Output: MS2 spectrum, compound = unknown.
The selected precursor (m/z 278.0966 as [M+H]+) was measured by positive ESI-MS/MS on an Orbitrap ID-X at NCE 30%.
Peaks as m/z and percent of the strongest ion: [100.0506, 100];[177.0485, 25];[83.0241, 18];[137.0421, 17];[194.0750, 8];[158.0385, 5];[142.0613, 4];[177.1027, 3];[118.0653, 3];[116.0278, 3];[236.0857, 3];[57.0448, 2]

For [M+H]+ the neutral molecule weighs 278.0966 - 1.0073 = 277.0893.
Within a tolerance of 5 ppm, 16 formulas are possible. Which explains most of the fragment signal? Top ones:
C8H18F2NO5P +0.9 ppm, 21%
C10H16FN3O3S -1.1 ppm, 85%
C8H10F3N7O -2.1 ppm, 65%
C7H14F3N3O5 +2.8 ppm, 18%
C13H15N3O2S +3.0 ppm, 100%
Highest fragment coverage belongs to C13H15N3O2S, which deviates by +3.0 ppm and has RDBE 8.
My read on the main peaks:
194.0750 C9H12N3S+, loss of C4H4O2
177.0485 C9H9N2S+, loss of C4H7NO2
158.0385 C5H8N3OS+, loss of C8H8O
142.0613 C5H8N3O2+, loss of C8H8S
137.0421 C8H9S+, loss of C5H7N3O2
118.0653 C8H8N+, loss of C5H8N2O2S
100.0506 C3H6N3O+, loss of C10H10OS
83.0241 C3H3N2O+, loss of C10H13NOS
Which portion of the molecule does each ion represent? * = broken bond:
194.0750 *NC1=NN(*)C(C)(c2ccccc2)S1
177.0485 *C1=NN(*)C(C)(c2ccccc2)S1
142.0613 *C(=NN(*)C(C)=O)NC(C)=O
137.0421 *SC(*)(C)c1ccccc1
It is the C13H15N3O2S compound drawn as CC(=O)NC1=NN(C(C)=O)C(C)(c2ccccc2)S1.
Without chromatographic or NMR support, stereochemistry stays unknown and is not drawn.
